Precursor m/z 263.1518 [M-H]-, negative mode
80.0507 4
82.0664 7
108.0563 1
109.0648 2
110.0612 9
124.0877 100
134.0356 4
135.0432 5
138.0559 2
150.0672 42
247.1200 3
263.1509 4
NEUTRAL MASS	264.1586
FORMULA	C13H20N4O2
GROUPS	amide; lactam; pyrazole
SMILES	CC(C)c1cc(NC(=O)C2CCCCC(=O)N2)[nH]n1
NAME	7-oxo-N-[3-(propan-2-yl)-1H-pyrazol-5-yl]azepane-2-carboxamide
INSTRUMENT	Bruker timsTOF Pro 2
COLLISION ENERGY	40 eV
